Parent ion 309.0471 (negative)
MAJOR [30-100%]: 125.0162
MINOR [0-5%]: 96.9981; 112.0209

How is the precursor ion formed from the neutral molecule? [M-H]-. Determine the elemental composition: C14H15ClN2O2S. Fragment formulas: 125.0162 C7H6Cl-, 96.9981 C4H3NS-. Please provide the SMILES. CN(Cc1cnc(C)s1)Cc1c(Cl)cccc1C(=O)O. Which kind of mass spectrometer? Bruker timsTOF Pro 2. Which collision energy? 40 eV. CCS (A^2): 184.2.
